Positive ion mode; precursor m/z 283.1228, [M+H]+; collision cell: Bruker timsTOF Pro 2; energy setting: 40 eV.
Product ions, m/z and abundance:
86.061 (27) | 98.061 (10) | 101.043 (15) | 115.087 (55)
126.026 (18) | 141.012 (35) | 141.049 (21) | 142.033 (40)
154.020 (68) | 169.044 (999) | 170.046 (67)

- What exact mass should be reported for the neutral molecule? 282.1150
- Formulas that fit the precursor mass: C12H18N4O2S (+1.7 ppm), C9H16F2N4O4 (+5.5 ppm), C9H17ClF2N6 (-5.7 ppm), C11H22O6S (+6.4 ppm), C19H19Cl (-7.1 ppm); 24 CHNOPSFCl formulas within 10 ppm
- What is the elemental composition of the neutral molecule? C12H18N4O2S
- Fragmentation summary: 169.044 C7H9N2OS+; 154.020 C6H6N2OS+; 115.087 C5H11N2O+
- Calc. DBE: 6
- Elucidated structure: CCc1nc(NC(=O)N2CC(C)(C(N)=O)C2)sc1C
